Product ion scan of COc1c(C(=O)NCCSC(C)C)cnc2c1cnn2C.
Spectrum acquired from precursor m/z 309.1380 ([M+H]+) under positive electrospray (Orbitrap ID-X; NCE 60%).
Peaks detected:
++ [5-30%]: [61.0104 [C2H5S+], 75.0259 [C3H7S+], 132.0553 [C7H6N3+], 150.0658 [C7H8N3O+]]
+++ [above 30% of base peak]: [175.0612 [C8H7N4O+], 190.0608 [C9H8N3O2+]]
